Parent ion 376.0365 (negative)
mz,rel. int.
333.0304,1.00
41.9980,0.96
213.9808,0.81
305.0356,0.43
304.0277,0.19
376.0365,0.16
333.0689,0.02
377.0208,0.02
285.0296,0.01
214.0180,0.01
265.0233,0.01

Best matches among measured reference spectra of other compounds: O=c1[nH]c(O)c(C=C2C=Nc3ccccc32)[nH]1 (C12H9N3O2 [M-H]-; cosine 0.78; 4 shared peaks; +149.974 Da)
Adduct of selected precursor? [M-H]-
Monoisotopic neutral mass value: 377.0446
Molecular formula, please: C17H10F3N3O2S
What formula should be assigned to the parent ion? C17H9F3N3O2S-
Annotate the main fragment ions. 41.9980 CNO-
List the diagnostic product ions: 41.9980 = cyanate
Anyone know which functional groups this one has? benzene ring, pyridine, thiophene, pyrimidine, trifluoromethyl
Top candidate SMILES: O=c1[nH]c(=O)c2sc3nc(Cc4ccccc4)cc(C(F)(F)F)c3c2[nH]1
Which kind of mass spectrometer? Orbitrap ID-X
Collision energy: NCE 45
